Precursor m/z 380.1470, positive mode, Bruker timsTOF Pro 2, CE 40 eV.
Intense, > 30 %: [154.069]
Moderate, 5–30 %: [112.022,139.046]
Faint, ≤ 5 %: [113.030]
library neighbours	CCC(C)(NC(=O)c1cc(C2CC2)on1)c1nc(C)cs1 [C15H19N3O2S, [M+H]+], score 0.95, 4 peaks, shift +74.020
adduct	[M+H]+
candidate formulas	C18H25N3O2S2 (+2.4 ppm), C10H21F4N7O2S (-4.3 ppm), C13H23FN5O5P (-6.2 ppm), C18H22FN3O3S (+8.3 ppm), C16H24F2NO5P (+9.8 ppm); 103 CHNOPSFCl formulas within 10 ppm
formula	C18H25N3O2S2
fragments	154.069 C8H12NS+; 139.046 C7H9NS+; 112.022 C5H6NS+
smiles	CCC(C)(NS(=O)(=O)c1ccc2c(c1)N(C)CCC2)c1nc(C)cs1
name	1-methyl-N-[2-(4-methyl-1,3-thiazol-2-yl)butan-2-yl]-1,2,3,4-tetrahydroquinoline-7-sulfonamide
